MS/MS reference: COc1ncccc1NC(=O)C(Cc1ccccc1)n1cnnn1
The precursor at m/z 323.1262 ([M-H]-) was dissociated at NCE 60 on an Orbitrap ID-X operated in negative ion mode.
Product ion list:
ABUNDANT: 69.0200. LESS ABUNDANT: 41.0140 108.0323 161.0461. LOW ABUNDANCE: 42.0093 119.0244 135.0193 189.0409.
